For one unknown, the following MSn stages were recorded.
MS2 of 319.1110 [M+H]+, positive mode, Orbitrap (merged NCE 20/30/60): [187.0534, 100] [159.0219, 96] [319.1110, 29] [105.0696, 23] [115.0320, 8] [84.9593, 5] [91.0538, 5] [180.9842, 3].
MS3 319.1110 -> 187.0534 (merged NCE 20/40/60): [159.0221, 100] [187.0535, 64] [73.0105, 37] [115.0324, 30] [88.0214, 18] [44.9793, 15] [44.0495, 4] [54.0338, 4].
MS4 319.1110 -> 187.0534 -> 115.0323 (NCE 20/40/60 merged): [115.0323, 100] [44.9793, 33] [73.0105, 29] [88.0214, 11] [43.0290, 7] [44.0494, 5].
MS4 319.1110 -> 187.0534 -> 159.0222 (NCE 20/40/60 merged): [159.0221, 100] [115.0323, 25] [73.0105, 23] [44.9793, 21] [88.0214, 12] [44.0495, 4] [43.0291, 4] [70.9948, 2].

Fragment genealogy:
C16H19N2O3S+ -(C9H8O)-> C7H11N2O2S+ -(C3H4O2)-> C4H7N2S+
C16H19N2O3S+ -(C9H8O)-> C7H11N2O2S+ -(C2H4)-> C5H7N2O2S+
Formula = C16H18N2O3S
Smiles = CCOC(=O)c1sc(NC(=O)CCc2ccccc2)nc1C
